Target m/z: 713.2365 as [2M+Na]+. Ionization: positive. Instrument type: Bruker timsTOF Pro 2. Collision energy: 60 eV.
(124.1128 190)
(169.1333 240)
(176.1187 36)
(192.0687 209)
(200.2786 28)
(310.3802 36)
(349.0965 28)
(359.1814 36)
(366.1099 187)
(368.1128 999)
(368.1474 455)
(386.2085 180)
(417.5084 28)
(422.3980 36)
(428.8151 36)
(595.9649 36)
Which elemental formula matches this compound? C18H20ClN3O2. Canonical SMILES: O=C(c1cc2ccc(Cl)cc2[nH]1)N1CCC(N2CCCC2=O)CC1.
